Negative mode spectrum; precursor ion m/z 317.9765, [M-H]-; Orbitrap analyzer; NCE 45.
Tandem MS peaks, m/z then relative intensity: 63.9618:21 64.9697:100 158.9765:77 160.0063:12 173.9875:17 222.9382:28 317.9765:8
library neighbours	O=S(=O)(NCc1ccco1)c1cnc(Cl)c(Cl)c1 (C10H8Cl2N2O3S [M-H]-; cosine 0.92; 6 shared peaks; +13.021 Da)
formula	C12H11Cl2NO3S
fragments	222.9382 C7H5Cl2O2S-, 158.9765 C7H5Cl2-, 64.9697 HO2S-
smiles	c1(C)cc(Cl)c(Cl)cc1S(=O)(=O)NCc1ccco1
name	[(4,5-dichloro-2-methylphenyl)sulfonyl](2-furylmethyl)amine
